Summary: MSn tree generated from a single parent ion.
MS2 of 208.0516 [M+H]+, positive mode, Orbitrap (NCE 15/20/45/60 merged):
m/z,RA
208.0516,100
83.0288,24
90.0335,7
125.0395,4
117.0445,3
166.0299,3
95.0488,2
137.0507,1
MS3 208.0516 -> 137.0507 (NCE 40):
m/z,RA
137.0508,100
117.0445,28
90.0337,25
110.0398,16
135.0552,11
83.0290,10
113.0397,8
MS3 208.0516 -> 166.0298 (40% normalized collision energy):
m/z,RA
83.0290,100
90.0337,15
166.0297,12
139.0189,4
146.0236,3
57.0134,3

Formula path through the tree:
C9H7FN3O2+ -(CH2N2)-> C8H5FNO2+
Formula	C9H6FN3O2
Name	3-fluoro-4-(1H-1,2,4-triazol-1-yl)benzoic acid
Smiles	O=C(O)c1ccc(-n2cncn2)c(F)c1
